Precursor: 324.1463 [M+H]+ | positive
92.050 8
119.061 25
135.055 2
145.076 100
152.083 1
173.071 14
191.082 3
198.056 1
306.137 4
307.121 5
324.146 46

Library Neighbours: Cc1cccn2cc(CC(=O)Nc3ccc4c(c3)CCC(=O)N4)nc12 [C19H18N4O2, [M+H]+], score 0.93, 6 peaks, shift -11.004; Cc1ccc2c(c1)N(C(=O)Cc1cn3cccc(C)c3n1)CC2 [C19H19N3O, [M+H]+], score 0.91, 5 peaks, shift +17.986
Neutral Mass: 323.1382
Formula: C17H17N5O2
Fragments: 307.121 C17H15N4O2+; 173.071 C10H9N2O+; 145.076 C9H9N2+; 119.061 C7H7N2+; 92.050 C6H6N+
Groups: amide; urea; benzene ring; pyridine; imidazole
Smiles: Cc1cccn2cc(CC(=O)Nc3ccc(NC(N)=O)cc3)nc12
Instrument: Bruker timsTOF Pro 2
Collision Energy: stepped 20/40/60 eV
Ccs: 182.9
